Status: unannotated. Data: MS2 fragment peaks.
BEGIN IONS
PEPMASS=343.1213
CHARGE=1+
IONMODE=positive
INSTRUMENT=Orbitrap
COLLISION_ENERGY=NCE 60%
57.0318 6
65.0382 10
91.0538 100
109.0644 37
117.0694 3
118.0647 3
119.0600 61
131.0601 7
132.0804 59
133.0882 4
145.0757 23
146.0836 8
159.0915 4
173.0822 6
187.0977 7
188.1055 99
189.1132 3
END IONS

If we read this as [M+H]+, the neutral should be 343.1213 - 1.0073 = 342.1140 Da.
For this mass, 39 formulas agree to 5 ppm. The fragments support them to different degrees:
C14H16F2N4O4 +0.2 ppm, 100%
C10H15FN10OS +1.5 ppm, 100%
C17H18N4O2S -3.0 ppm, 100%
C17H15FN4O3 +3.5 ppm, 100%
C14H16F2N4O4 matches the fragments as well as C17H18N4O2S; still, the formula is C17H18N4O2S (-3.0 ppm, RDBE 11).
How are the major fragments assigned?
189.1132 C10H13N4+, loss of C7H6O2S
188.1055 C10H12N4+, loss of C7H7O2S
187.0977 C10H11N4+, loss of C7H8O2S
173.0822 C9H9N4+, loss of C8H10O2S
91.0538 C7H7+, loss of C10H12N4O2S
Possible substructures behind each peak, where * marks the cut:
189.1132 *n1nc(-c2ccc(C)c(C)c2)nc1N
188.1055 *n1nc(-c2ccc(C)c(C)c2)nc1N
187.0977 *n1nc(-c2ccc(C)c(C)c2)nc1N
91.0538 *c1ccc(C)cc1
Hit: 3-(3,4-DIMETHYLPHENYL)-1-(4-METHYLBENZENESULFONYL)-1H-1,2,4-TRIAZOL-5-AMINE, C17H18N4O2S, Cc1ccc(S(=O)(=O)n2nc(-c3ccc(C)c(C)c3)nc2N)cc1
